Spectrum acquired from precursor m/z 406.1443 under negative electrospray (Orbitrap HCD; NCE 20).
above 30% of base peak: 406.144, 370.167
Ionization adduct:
[M+Cl]-
Proposed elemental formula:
C19H22FN5O2
Which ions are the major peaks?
370.167 C19H21FN5O2-
Annotation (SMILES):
CC(=O)NCC(=O)NC1CCN(c2ccc(-c3cccc(F)c3)nn2)CC1
